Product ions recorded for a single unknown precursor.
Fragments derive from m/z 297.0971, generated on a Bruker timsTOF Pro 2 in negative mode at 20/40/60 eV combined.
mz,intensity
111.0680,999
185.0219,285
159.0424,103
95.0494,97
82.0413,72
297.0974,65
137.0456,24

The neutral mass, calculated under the [M-H]- assumption, is 297.0971 + 1.0073 = 298.1044 Da.
38 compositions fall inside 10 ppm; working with C13H13F3N4O (+0.8 ppm; RDBE 8).
Working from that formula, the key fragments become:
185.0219 C9H4F3O-, loss of C4H8N4
159.0424 C8H6F3-, loss of C5H6N4O
111.0680 C4H7N4-, loss of C9H5F3O
82.0413 C3H4N3-, loss of C10H8F3NO
What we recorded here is N-[(5-methyl-1H-1,2,4-triazol-3-yl)methyl]-2-[3-(trifluoromethyl)phenyl]acetamide, with formula C13H13F3N4O and SMILES Cc1nc(CNC(=O)Cc2cccc(C(F)(F)F)c2)n[nH]1.
